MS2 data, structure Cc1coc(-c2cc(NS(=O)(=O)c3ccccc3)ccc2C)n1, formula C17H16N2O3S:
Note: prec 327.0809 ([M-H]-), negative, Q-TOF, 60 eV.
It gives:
93.0349   16; 103.0437   4; 129.0464   15; 130.0539   41; 131.0620   100; 141.0018   13; 143.0618   4; 157.0776   8; 187.0879   11; 204.0693   5; 205.0777   87; 207.0935   35; 217.0764   5; 219.0934   10; 271.0554   39; 283.0555   4
Ion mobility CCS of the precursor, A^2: 180.7
